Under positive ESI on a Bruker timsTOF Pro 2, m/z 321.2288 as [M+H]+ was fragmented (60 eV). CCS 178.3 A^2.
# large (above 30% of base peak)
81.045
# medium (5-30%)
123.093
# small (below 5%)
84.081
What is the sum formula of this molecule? C17H28N4O2
Assigned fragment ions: 123.093 C7H11N2+; 81.045 C4H5N2+
Name: 4-{[(2S,4S)-4-methoxy-2-(pyrrolidine-1-carbonyl)pyrrolidin-1-yl]methyl}-1-(propan-2-yl)-1H-pyrazole
Identify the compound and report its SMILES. COC1CC(C(=O)N2CCCC2)N(Cc2cnn(C(C)C)c2)C1
